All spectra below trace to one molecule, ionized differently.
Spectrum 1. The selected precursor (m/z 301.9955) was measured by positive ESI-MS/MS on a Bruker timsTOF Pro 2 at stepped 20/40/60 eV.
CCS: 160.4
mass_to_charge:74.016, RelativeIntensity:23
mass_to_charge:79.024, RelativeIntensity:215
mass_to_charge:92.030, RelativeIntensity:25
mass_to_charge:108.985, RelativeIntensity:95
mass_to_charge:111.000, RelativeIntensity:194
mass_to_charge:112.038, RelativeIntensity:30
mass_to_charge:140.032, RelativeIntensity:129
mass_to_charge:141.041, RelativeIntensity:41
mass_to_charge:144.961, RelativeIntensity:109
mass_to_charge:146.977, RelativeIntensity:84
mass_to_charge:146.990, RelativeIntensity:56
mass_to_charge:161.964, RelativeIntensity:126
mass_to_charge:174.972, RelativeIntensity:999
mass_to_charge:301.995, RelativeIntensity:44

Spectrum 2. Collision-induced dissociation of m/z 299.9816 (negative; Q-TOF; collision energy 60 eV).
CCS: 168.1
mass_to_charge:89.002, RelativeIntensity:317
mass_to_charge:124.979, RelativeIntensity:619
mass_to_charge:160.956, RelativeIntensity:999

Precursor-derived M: 300.9882 from 301.9955 as [M+H]+; 300.9889 from 299.9816 as [M-H]-.
Elemental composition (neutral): C10H8Cl2F3NO2
What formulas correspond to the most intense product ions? from the [M+H]+ precursor, 146.977 C6H5Cl2+; 144.961 C6H3Cl2+; 140.032 C4H5F3NO+; 111.000 C6H4Cl+; 79.024 C2H3F2N+
Annotation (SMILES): O=C(COc1ccc(Cl)cc1Cl)NCC(F)(F)F
